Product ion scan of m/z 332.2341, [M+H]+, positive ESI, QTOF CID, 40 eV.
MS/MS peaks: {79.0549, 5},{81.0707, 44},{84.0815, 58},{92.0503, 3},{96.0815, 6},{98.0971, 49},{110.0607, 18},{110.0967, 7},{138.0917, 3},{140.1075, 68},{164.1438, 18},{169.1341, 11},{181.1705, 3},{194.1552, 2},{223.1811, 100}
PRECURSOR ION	C19H30N3O2+
FRAGMENTS	223.1811 C13H23N2O+, 169.1341 C9H17N2O+, 164.1438 C11H18N+, 140.1075 C8H14NO+, 110.0607 C6H8NO+, 98.0971 C6H12N+, 84.0815 C5H10N+, 81.0707 C6H9+
DIAGNOSTIC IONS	84.0815 = tetrahydropyridinium (piperidine type)
FORMULA	C19H29N3O2
RDBE	7
SMILES	O(c1cccc(C)n1)C1CCN(C2CCC(NC(C)=O)CC2)CC1
